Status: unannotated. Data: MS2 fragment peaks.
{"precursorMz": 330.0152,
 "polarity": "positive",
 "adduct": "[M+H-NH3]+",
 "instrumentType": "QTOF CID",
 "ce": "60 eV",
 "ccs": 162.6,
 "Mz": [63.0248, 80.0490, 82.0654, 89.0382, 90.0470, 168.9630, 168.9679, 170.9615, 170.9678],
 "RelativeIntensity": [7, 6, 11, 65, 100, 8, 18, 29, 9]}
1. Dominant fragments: 168.9630 C7H6Br+, 90.0470 C7H6+, 89.0382 C7H5+, 82.0654 C5H8N+, 80.0490 C5H6N+
2. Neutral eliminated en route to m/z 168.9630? C6H11NO2S
3. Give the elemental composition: C13H19BrN2O2S
4. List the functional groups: primary amine; sulfonamide; benzene ring; piperidine; aryl bromide
5. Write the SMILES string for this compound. Cc1cc(S(=O)(=O)N2CCC(N)CC2C)ccc1Br
